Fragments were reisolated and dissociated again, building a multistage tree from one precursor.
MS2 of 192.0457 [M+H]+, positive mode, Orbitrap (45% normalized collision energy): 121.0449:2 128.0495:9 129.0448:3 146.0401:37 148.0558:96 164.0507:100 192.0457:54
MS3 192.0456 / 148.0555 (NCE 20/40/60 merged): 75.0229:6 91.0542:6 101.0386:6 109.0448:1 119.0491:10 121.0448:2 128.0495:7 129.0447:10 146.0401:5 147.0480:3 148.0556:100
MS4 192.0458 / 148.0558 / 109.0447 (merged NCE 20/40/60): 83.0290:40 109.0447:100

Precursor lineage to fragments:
C10H7FNO2+, minus CO2 gives C9H7FN+, minus C2HN gives C7H6F+
Formula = C10H6FNO2
Smiles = O=C(O)c1cnc2ccc(F)cc2c1
Name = 6-Fluoroquinoline-3-carboxylic acid
